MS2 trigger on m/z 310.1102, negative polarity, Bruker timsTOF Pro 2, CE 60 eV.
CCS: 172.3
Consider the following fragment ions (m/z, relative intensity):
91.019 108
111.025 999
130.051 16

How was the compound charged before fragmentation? [M-H]-
Candidate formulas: C15H18FNO5 (+1.8 ppm), C15H21NO4S (-5.3 ppm), C8H21N7O2S2 (-7.5 ppm), C13H17F4NO3 (+9.7 ppm), C10H16F3N5O3 (-9.8 ppm); 39 CHNOPSFCl formulas within 10 ppm
Give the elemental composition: C15H18FNO5
Assign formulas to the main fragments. 111.025 C6H4FO-, 91.019 C6H3O-
What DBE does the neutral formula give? 7
What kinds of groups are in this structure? carboxylic acid, amide, benzene ring, morpholine, aryl fluoride
In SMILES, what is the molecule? O=C(O)C1COCCN1C(=O)CCCOc1ccccc1F
